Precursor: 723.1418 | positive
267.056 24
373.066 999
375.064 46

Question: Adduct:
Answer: [2M+Na]+
Question: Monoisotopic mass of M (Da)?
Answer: 350.0759
Question: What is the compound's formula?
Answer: C16H18N2O3S2
Question: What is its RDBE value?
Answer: 9
Question: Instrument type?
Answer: Bruker timsTOF Pro 2
Question: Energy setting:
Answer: 60 eV
Question: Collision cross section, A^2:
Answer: 258.3
